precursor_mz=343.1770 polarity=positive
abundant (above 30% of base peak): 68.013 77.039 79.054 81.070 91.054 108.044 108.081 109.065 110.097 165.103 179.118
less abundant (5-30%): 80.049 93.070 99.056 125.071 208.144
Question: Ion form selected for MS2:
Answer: [M+H]+
Question: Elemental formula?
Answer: C18H22N4O3
Question: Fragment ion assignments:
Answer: 179.118 C10H15N2O+; 165.103 C9H13N2O+; 108.081 C7H10N+; 108.044 C6H6NO+; 68.013 C3H2NO+
Question: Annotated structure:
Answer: c1(C(=O)N2CC3CCCC3(c3nnc(CC)o3)C2)conc1C1CC1
Question: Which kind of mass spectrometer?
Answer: Bruker timsTOF Pro 2
Question: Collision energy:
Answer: 60 eV
Question: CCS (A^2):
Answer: 182.2
